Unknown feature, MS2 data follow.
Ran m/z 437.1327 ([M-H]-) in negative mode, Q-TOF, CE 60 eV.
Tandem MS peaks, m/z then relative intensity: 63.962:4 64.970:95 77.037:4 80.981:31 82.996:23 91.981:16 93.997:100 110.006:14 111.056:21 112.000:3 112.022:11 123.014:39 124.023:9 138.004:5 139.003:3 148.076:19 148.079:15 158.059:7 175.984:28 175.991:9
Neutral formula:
C19H26N4O4S2
Functional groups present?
amide, sulfonamide, urea, benzene ring, thiophene
Structure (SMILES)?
CCN(Cc1ccc(C(=O)N(C)C)cc1)C(=O)NCc1ccc(S(=O)(=O)NC)s1
